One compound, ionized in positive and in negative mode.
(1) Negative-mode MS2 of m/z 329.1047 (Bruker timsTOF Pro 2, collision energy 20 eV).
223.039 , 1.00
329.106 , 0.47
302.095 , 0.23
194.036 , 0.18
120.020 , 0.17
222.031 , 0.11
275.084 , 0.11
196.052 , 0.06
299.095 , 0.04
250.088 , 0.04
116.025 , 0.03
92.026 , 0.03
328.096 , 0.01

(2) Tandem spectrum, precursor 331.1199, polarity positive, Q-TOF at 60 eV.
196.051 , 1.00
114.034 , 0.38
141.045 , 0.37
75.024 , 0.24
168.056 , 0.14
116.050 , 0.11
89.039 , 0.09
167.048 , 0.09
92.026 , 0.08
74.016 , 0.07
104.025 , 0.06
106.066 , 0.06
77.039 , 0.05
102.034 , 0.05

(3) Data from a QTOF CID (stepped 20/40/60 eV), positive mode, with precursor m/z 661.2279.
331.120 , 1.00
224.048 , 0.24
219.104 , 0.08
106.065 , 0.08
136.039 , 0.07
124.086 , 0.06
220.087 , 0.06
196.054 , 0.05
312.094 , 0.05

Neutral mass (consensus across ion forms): 330.1120 from 329.1047 as [M-H]-, 330.1126 from 331.1199 as [M+H]+, 330.1103 from 661.2279 as [2M+H]+
- Which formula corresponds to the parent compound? C19H14N4O2
- What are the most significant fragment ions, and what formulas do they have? from the [M+H]+ precursor, 196.051 C11H6N3O+; 168.056 C10H6N3+; 141.045 C9H5N2+; 114.034 C8H4N+; 75.024 C6H3+
- In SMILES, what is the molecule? Cc1ccc(NC(=O)c2cccc(Oc3cnc(C#N)cn3)c2)cc1
